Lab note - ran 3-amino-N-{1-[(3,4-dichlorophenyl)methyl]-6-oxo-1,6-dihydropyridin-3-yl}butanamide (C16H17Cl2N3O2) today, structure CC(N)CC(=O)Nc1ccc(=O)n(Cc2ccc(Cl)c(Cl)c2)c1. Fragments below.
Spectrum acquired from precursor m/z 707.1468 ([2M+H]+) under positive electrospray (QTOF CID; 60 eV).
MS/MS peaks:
x: [158.9765,159.9846,202.0142,202.0192,269.0243]
int: [100,5,10,18,6]
annotation: ["C7H5Cl2+","C7H6Cl2+",null,null,"C12H11Cl2N2O+"]
